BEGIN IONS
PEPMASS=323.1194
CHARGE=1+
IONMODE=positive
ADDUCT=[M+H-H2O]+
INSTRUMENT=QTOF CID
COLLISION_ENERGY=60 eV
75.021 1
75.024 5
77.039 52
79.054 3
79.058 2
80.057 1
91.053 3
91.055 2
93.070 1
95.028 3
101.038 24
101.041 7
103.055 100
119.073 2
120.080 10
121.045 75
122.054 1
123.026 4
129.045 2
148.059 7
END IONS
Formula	C19H17FN2O3
Smiles	O=C(Cc1coc(-c2ccc(F)cc2)n1)NC(CO)c1ccccc1
Name	2-[2-(4-fluorophenyl)-1,3-oxazol-4-yl]-N-(2-hydroxy-1-phenylethyl)acetamide
